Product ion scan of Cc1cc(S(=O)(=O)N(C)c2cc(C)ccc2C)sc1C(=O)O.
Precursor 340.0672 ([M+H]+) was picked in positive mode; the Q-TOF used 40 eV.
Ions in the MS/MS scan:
strong (>30%): 135.1049 [C9H13N+]
medium (5-30%): 77.0366 [C6H5+] 120.0805 [C8H10N+]
CCS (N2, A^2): 173.8
